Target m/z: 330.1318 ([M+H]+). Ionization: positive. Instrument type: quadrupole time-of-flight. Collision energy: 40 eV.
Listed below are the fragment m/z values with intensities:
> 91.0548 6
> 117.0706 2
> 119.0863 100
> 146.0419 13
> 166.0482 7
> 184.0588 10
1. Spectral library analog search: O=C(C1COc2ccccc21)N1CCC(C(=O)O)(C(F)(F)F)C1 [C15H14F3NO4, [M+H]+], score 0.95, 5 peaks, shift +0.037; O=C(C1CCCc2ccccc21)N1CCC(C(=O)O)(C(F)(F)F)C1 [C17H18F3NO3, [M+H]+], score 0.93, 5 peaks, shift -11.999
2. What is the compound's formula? C16H18F3NO3
3. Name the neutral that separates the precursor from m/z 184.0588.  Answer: C10H10O
4. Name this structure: 1-[2-(2,5-dimethylphenyl)acetyl]-3-(trifluoromethyl)pyrrolidine-3-carboxylic acid
5. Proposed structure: Cc1ccc(C)c(CC(=O)N2CCC(C(=O)O)(C(F)(F)F)C2)c1
